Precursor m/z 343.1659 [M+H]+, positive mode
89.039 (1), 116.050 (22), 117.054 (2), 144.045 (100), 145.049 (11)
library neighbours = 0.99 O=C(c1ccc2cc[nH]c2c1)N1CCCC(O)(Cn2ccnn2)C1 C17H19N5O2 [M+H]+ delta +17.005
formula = C19H22N2O4
smiles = O=C(O)C1CCOC1C1CCN(C(=O)c2ccc3[nH]ccc3c2)CC1
instrument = Bruker timsTOF Pro 2
collision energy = 40 eV
ccs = 185.9
